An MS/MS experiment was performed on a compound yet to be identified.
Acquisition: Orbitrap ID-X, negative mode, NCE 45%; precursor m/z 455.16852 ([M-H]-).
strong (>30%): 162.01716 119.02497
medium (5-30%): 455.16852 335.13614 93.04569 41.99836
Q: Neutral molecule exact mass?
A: 456.1773
Q: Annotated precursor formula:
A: C24H22F3N4O2-
Q: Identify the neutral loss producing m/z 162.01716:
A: C18H19N3O
Q: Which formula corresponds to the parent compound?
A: C24H23F3N4O2
Q: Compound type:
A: Benzylpiperidines
Q: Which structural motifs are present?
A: urea, benzene ring, pyridine, piperidine, trifluoromethyl
Q: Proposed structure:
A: c1ccc(CC2CCN(C(=O)Nc3cccnc3)CC2)cc1Oc1ccc(C(F)(F)F)cn1
